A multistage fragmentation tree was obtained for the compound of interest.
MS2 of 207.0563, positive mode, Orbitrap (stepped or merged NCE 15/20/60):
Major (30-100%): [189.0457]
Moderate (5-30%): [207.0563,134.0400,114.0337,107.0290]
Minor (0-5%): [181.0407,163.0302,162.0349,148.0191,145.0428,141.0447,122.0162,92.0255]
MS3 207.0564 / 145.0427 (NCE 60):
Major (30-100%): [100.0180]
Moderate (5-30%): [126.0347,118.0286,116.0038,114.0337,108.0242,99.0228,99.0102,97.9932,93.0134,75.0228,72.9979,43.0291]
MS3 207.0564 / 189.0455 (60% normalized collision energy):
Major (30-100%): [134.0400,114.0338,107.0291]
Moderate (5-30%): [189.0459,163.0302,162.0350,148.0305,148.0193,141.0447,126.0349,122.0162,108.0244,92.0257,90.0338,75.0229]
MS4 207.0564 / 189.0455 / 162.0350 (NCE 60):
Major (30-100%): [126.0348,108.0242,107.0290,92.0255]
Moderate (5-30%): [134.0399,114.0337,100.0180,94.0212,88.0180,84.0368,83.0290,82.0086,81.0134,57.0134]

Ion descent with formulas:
C10H8FN2O2+, minus H2O gives C10H6FN2O+, minus CHN gives C9H5FNO+
- Adduct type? [M+H]+
- From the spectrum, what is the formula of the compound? C10H7FN2O2
- Deduced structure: O=C(O)c1c(F)cccc1-n1cccn1
